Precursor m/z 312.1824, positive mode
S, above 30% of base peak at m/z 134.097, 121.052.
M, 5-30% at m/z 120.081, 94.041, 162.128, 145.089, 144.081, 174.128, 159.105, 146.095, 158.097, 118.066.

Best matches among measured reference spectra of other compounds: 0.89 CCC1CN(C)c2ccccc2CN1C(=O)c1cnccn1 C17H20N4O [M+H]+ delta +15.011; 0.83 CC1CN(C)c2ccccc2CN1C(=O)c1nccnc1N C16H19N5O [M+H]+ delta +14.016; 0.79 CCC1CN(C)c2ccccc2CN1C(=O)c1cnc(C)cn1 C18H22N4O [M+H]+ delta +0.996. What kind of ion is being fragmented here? [M+H]+. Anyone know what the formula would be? C17H21N5O. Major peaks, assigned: 162.128 C11H16N+, 134.097 C9H12N+, 121.052 C5H5N4+, 120.081 C8H10N+, 94.041 C4H4N3+. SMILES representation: CCC1CN(C)c2ccccc2CN1C(=O)c1nccnc1N. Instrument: Bruker timsTOF Pro 2. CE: 40 eV. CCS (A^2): 175.7.
